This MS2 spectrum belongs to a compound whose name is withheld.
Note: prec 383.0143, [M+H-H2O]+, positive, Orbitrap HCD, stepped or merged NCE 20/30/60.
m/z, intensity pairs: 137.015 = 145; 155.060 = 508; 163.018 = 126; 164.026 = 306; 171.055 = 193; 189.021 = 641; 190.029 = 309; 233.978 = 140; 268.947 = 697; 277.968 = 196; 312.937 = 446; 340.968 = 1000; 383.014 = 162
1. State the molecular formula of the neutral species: C16H18BrClN2O3
2. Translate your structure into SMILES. c1cc(C(O)c2c(C(=O)OCC)nc(Br)n2C(C)C)ccc1Cl
